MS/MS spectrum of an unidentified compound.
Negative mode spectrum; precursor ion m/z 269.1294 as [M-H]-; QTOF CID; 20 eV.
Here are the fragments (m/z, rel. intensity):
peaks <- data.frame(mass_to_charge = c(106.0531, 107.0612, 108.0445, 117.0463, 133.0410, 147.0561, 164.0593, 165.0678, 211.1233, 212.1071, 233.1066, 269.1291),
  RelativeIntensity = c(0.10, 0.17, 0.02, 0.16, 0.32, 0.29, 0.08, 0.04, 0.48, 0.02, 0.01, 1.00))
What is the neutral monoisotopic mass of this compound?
270.1368
Top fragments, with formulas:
211.1233 C14H15N2-; 147.0561 C8H7N2O-; 133.0410 C7H5N2O-; 117.0463 C7H5N2-; 107.0612 C6H7N2-
Formula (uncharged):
C16H18N2O2
In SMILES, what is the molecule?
Cc1ccccc1CNc1ccccc1NC(=O)CO
